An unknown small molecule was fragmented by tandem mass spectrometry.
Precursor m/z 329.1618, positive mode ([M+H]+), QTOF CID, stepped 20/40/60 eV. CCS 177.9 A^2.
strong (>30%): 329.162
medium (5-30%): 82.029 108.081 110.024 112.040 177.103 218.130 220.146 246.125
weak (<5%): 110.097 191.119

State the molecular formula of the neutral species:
C17H20N4O3
Structural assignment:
Cc1nocc1C(=O)N1CC2CCCC2(c2nnc(C3CC3)o2)C1
